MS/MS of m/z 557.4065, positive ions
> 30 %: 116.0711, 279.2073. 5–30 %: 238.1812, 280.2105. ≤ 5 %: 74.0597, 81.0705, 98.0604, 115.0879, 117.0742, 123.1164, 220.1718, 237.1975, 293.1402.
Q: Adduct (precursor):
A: [2M+H]+
Q: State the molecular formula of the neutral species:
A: C16H26N2O2
Q: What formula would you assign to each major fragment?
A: 279.2073 C16H27N2O2+, 220.1718 C14H22NO+, 115.0879 C5H11N2O+
Q: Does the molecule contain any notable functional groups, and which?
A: amide
Q: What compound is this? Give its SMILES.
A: C1C(NC(=O)CC(C2CCC2)C2CCC2)CN1C(C)=O
Q: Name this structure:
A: N-(1-acetylazetidin-3-yl)-3,3-dicyclobutylpropanamide
Q: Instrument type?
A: Bruker timsTOF Pro 2
Q: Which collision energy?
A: 40 eV
Q: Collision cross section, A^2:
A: 243.9
